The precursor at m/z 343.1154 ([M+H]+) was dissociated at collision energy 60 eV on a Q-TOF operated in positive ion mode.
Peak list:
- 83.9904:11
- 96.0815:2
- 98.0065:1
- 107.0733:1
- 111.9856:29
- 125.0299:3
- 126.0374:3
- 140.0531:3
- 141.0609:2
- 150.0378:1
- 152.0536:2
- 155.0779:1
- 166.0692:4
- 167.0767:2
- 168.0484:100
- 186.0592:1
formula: C15H22N2O3S2
smiles: C=CCN(C(=O)c1csc(C(C)(C)C)n1)C1CCS(=O)(=O)C1
